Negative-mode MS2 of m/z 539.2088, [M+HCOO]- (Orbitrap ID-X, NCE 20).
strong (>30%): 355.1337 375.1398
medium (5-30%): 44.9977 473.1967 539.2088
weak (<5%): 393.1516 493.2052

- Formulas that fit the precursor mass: C21H41ClF2O4S2 (+0.6 ppm), C26H32F2O7 (-2.0 ppm), C22H28F6N4O2 (-2.1 ppm), C30H27FN4O2 (-2.4 ppm), C14H30ClF3N10O4 (+2.8 ppm); 148 CHNOPSFCl formulas within 5 ppm
- Write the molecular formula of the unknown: C26H32F2O7
- Compound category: Pregnane steroids
- Proposed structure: CC(=O)OCC(=O)C12OC(C)(C)OC1CC1C3CC(F)C4=CC(=O)C=CC4(C)C3(F)C(O)CC12C
- Name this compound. fluocinonide
